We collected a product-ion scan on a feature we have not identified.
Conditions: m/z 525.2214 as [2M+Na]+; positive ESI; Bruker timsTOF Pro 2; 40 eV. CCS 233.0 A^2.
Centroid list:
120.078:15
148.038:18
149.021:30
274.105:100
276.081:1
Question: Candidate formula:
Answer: C13H17NO4
Question: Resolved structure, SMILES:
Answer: Cc1ccc(C(=O)NC2(C(=O)O)CCCCC2)o1
Question: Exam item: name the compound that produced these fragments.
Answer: 1-(5-methylfuran-2-amido)cyclohexane-1-carboxylic acid
